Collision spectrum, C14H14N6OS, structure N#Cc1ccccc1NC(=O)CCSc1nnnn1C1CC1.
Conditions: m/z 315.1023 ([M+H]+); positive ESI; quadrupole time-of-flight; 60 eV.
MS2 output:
77.0387[18] C6H5+, 86.0057[13] C3H4NS+, 90.0341[34] C6H4N+, 92.0498[24] C6H6N+, 101.0201[17], 102.0342[76] C7H4N+, 107.0292[8], 117.0451[100] C7H5N2+, 119.0607[33] C7H7N2+, 120.0442[10] C7H6NO+, 127.0360[78], 128.0499[11] C9H6N+, 129.0460[20] C8H5N2+, 130.0294[25] C8H4NO+, 130.0404[11], 130.0650[9] C9H8N+, 143.0611[20] C9H7N2+, 145.0399[46] C8H5N2O+, 155.0611[57] C10H7N2+, 156.0449[11] C10H6NO+
Collision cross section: 164.5
